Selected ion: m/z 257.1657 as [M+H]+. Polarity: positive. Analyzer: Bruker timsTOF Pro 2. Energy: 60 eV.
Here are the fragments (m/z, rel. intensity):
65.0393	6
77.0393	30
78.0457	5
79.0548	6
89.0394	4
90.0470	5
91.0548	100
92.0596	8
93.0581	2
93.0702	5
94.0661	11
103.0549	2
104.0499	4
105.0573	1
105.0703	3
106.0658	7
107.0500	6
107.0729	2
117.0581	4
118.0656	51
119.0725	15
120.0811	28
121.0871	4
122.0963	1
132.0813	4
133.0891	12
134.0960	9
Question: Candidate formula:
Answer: C16H20N2O
Question: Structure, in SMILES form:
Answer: CN(C)c1cccc(CNCc2cccc(O)c2)c1
